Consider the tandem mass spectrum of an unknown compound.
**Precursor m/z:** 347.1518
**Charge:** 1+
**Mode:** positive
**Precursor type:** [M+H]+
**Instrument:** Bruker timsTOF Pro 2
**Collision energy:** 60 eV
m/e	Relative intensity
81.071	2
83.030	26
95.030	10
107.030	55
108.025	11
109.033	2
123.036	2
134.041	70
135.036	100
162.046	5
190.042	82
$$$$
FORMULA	C17H19FN4O3
SMILES	O=C(O)CCC1CCCCN1C(=O)c1cnn(-c2ccc(F)cc2)n1
